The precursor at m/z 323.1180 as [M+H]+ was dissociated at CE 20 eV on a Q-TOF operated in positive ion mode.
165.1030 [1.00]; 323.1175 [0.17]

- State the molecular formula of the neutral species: C14H18N4O3S
- Report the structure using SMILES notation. CCn1cc(C(=O)NCc2nc(C(=O)O)cs2)c(C(C)C)n1
- Name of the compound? 2-({[1-ethyl-3-(propan-2-yl)-1H-pyrazol-4-yl]formamido}methyl)-1,3-thiazole-4-carboxylic acid
